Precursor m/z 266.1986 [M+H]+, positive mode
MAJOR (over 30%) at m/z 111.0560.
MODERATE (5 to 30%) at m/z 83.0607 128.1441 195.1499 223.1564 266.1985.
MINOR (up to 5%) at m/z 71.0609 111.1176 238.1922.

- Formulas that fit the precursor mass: C10H24FN5O2 (-0.3 ppm), C11H28N3O2P (-2.2 ppm), C13H23N5O (+4.0 ppm), C10H27N5OS (-8.7 ppm), C12H27NO5 (+9.1 ppm); 6 CHNOPSFCl formulas within 10 ppm
- Formula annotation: C13H23N5O
- Deduce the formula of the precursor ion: C13H24N5O+
- Proposed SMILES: NCCn1cc(C(=O)NCCC2CCCCC2)nn1
- Which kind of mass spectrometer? Bruker timsTOF Pro 2
- Collision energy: stepped 20/40/60 eV
